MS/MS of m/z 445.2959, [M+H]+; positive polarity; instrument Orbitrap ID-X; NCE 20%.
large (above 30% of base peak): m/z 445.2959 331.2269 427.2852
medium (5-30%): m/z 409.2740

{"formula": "C27H40O5", "fragments": "427.2852 C27H39O4+, 409.2740 C27H37O3+, 331.2269 C21H31O3+", "np_class": "Terpenoids / Steroids / Spirostane steroids", "smiles": "CC1CCC2(OC1)OC1CC3C4CCC5CC(O)C(O)CC5(C)C4=CC(=O)C3(C)C1C2C", "name": "9(11)-Dehydromanogenin"}
